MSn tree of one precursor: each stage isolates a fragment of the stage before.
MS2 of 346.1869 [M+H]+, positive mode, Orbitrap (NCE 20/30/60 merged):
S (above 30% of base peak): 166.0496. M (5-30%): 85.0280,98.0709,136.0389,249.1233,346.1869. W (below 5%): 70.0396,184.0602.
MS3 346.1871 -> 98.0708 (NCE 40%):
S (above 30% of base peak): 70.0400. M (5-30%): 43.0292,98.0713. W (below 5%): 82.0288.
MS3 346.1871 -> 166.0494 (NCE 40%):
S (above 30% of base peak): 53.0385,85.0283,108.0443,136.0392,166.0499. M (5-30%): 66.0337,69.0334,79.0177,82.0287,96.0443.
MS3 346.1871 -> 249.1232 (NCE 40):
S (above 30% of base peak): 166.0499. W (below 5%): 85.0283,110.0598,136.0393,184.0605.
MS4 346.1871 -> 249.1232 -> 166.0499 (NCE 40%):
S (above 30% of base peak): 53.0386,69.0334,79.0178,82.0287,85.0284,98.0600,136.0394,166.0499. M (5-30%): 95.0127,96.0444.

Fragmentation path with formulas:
C17H24N5O3+ -(C13H16N2O3)-> C4H8N3+
C17H24N5O3+ -(C9H16N4)-> C8H8NO3+
C17H24N5O3+ -(C4H7N3)-> C13H17N2O3+ -(C5H9N)-> C8H8NO3+
Which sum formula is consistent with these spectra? C17H23N5O3. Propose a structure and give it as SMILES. O(C)c1nc(OC)ccc1C(=O)N1CCCCC1c1nncn1CC. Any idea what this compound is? 3-[2-(4-ETHYL-4H-1,2,4-TRIAZOL-3-YL)PIPERIDINE-1-CARBONYL]-2,6-DIMETHOXYPYRIDINE.
